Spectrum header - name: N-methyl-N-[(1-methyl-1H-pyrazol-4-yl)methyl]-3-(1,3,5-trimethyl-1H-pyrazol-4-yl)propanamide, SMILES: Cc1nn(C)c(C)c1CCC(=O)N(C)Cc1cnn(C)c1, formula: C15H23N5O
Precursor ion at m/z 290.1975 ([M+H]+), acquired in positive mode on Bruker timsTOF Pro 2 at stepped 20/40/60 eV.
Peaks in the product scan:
strong (>30%): 95.061
medium (5-30%): 290.198 165.103 123.092
